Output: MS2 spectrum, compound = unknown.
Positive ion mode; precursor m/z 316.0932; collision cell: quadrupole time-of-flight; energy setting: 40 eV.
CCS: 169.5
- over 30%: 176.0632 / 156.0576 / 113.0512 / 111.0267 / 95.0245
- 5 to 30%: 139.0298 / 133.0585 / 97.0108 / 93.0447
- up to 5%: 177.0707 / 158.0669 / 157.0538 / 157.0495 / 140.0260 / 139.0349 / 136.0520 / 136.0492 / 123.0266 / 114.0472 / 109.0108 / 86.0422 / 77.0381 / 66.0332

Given [M+H]+, one obtains M = 316.0932 - 1.0073 = 315.0859 Da.
52 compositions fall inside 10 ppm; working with C13H15F2N3O2S (+2.0 ppm; RDBE 7).
Reading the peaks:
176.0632 C6H8F2N3O+, loss of C7H8OS
139.0298 C6H4FN2O+, loss of C7H12FNOS
133.0585 C5H7F2N2+, loss of C8H9NO2S
113.0512 C5H6FN2+, loss of C8H10FNO2S
111.0267 C6H7S+, loss of C7H9F2N3O2
97.0108 C5H5S+, loss of C8H11F2N3O2
95.0245 C4H3N2O+, loss of C9H13F2NOS
93.0447 C5H5N2+, loss of C8H11F2NO2S
Assign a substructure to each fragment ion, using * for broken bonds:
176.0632 *NC(=O)c1ccnn1CC(F)F
133.0585 *c1ccnn1CC(F)F
111.0267 *CC(*)c1cccs1
97.0108 *C(*)c1cccs1
Conclusion: 1-(2,2-difluoroethyl)-N-[3-hydroxy-1-(thiophen-2-yl)propyl]-1H-pyrazole-5-carboxamide, C13H15F2N3O2S, O=C(NC(CCO)c1cccs1)c1ccnn1CC(F)F.
